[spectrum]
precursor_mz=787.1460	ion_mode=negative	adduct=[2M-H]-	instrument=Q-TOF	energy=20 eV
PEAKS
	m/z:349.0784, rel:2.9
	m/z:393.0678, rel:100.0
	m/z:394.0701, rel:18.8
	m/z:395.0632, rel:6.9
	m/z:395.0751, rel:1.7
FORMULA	C18H19ClN2O4S
PRECURSOR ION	C36H37Cl2N4O8S2-
